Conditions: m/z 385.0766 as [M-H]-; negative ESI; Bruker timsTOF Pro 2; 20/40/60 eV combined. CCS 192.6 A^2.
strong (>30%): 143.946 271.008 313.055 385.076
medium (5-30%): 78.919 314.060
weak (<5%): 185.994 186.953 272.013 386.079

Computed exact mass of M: 386.0841. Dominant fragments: 313.055 C13H18BrN2O2-; 271.008 C10H12BrN2O2-; 143.946 C4H3BrN-; 78.919 Br-. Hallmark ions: 78.919 = bromide. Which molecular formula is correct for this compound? C16H23BrN2O4. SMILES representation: CC(C)n1cc(Br)cc1C(=O)N(CCC(=O)O)CC1CCCO1.
